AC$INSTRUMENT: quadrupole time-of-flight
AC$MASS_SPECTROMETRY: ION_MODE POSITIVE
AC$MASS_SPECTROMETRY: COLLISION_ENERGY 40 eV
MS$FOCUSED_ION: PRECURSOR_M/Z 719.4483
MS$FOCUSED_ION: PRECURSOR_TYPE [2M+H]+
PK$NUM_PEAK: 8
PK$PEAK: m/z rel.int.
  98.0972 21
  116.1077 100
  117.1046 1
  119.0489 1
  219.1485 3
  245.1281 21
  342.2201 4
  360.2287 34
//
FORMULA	C20H29N3O3
GROUPS	amide; alcohol; urea; benzene ring; piperidine
SMILES	Cc1ccc(C(=O)N2CCC(NC(=O)N3CCCC(C)(O)C3)CC2)cc1
